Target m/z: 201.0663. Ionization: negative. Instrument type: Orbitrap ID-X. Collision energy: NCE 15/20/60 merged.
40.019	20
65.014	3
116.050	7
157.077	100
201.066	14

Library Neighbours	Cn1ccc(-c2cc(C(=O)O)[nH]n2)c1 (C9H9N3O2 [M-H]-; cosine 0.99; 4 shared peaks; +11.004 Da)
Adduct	[M-H]-
Neutral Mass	202.0742
Formula	C11H10N2O2
Fragments	157.077 C10H9N2-
Smiles	c1cccc(-c2cc(C(=O)O)[nH]n2)c1C
